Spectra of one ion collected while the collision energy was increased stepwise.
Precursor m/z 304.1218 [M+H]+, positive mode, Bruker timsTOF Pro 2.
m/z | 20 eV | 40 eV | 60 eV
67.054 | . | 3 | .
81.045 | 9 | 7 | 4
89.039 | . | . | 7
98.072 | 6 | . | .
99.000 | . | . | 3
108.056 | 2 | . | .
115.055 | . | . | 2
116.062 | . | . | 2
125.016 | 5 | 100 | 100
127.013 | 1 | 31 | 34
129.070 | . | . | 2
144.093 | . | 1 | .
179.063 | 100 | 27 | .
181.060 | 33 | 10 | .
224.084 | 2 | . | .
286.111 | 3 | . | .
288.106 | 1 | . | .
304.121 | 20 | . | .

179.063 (C11H12Cl+) is most intense at low collision energy but is overtaken by 125.016 (C7H6Cl+) at high collision energy.
Question: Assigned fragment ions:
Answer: 179.063 C11H12Cl+; 125.016 C7H6Cl+
Question: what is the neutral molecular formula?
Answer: C16H18ClN3O
Question: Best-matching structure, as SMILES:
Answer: O=C(NCc1cc[nH]n1)C1(c2ccc(Cl)cc2)CCCC1
